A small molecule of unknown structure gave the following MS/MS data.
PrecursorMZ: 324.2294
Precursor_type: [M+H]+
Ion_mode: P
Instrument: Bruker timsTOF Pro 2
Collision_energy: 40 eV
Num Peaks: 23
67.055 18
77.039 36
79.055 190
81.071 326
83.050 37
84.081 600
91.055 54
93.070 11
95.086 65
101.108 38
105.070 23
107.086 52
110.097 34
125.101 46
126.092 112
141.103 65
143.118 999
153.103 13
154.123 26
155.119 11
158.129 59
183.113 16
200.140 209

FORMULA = C17H29N3O3
GROUPS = amide; secondary amine; piperidine
SMILES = CC(=O)NC1CCCN(C(=O)CNC2(C3CC3)CCOCC2)C1
